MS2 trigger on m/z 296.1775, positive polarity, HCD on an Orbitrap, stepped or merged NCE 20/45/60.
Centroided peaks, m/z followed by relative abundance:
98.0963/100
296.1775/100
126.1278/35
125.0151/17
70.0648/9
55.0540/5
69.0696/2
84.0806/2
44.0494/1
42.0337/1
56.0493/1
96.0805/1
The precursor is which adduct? [M+H]+
Which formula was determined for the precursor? C17H27ClNO+
Determine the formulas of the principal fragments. 126.1278 C8H16N+; 125.0151 C7H6Cl+; 98.0963 C6H12N+; 70.0648 C4H8N+; 55.0540 C4H7+
Identify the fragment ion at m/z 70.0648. C4H8N+
Identify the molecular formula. C17H26ClNO
Total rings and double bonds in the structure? 5
Assign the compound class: Benzenoids > Benzene and substituted derivatives > Halobenzenes
Which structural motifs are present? tertiary amine, benzene ring, piperidine, aryl chloride
Tentative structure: Clc1ccc(CCCOCCCN2CCCCC2)cc1
What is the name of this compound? Pitolisant
